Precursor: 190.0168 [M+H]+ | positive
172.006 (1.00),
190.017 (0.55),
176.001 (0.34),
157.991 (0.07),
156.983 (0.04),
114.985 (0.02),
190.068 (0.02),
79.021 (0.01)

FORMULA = C6H7NO4S
FRAGMENTS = 176.001 C5H6NO4S+, 172.006 C6H6NO3S+, 157.991 C5H4NO3S+
SMILES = COc1nsc(OC)c1C(=O)O
INSTRUMENT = Orbitrap ID-X
COLLISION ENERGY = 20% (normalized)
